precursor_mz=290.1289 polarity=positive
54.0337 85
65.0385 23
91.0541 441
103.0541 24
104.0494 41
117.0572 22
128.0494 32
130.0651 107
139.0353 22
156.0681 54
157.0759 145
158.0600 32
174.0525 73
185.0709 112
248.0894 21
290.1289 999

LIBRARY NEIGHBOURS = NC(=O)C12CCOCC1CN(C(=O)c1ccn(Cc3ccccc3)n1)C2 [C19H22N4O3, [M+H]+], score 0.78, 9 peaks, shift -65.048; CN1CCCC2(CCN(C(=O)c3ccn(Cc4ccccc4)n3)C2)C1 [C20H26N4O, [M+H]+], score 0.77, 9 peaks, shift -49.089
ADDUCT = [M+H]+
FORMULA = C18H15N3O
FRAGMENTS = 185.0709 C11H9N2O+; 157.0759 C10H9N2+; 156.0681 C10H8N2+; 104.0494 C7H6N+; 91.0541 C7H7+
SMILES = O=C(NCc1ccccc1)c1cnnc(-c2ccccc2)c1
INSTRUMENT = Orbitrap ID-X, MSn scans merged into one pseudo-MS2
COLLISION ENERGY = NCE 15/20/40/45/60 merged
